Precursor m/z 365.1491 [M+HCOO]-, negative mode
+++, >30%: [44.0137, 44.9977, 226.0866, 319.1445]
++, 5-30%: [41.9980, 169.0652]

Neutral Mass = 320.1525
Candidate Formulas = C9H22F2N4O6 (+0.5 ppm), C15H21ClN6 (-2.3 ppm), C12H24N4O4S (-2.9 ppm), C10H18F2N8O2 (-3.7 ppm), C20H20N2O2 (-4.9 ppm); 17 CHNOPSFCl formulas within 5 ppm
Formula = C20H20N2O2
Smiles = O=C(NCCC(O)c1cccc2ccccc12)Nc1ccccc1
Instrument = Orbitrap ID-X
Collision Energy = 20% (normalized)
